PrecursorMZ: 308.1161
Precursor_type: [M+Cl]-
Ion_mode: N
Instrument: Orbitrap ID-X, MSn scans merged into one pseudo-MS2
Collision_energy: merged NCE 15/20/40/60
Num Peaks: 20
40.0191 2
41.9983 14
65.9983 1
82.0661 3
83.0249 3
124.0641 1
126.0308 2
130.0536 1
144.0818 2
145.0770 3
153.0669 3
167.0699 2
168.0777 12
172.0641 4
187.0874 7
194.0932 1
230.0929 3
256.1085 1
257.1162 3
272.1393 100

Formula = C15H19N3O2
Fragments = 272.1393 C15H18N3O2-; 257.1162 C14H15N3O2-; 168.0777 C7H10N3O2-; 83.0249 C3H3N2O-; 41.9983 CNO-
Neutral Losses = ClH (hydrogen chloride) to 272.1393
Diagnostic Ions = 41.9983 = cyanate
Rdbe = 8
Name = Mavacamten
Smiles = c1(C(C)Nc2cc(=O)n(C(C)C)c(=O)[nH]2)ccccc1
